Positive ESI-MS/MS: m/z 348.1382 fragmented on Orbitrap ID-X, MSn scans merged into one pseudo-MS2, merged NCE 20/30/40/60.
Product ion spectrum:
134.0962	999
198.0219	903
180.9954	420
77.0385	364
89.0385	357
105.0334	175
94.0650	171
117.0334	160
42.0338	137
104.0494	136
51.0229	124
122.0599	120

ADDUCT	[M+H]+
FORMULA	C17H21N3O3S
SMILES	Cc1c(C(=O)N2CCCC2c2cccn2C)cccc1S(N)(=O)=O
